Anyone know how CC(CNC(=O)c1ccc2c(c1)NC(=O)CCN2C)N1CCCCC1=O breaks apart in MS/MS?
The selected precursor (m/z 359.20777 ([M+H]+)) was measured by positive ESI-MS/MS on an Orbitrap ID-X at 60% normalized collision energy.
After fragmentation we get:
Major (over 30%): 203.08172 133.07613
Moderate (5 to 30%): 175.08686 147.09178 140.10709 139.12312 121.07611
Minor (up to 5%): 148.07577 147.05542 132.06841 106.06516 84.04442 55.01787
